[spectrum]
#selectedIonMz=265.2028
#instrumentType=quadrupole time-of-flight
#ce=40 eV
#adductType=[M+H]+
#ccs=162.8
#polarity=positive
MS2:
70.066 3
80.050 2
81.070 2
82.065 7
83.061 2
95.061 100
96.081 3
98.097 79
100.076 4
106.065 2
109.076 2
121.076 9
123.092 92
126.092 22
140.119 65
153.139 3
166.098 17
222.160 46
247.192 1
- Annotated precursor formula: C14H25N4O+
- Identify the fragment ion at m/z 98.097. C6H12N+
- Loss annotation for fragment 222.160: C2H5N
- Which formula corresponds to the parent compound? C14H24N4O
- Structure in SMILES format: C1(C(=O)NCCCc2cn[nH]c2C)CCCNC1C
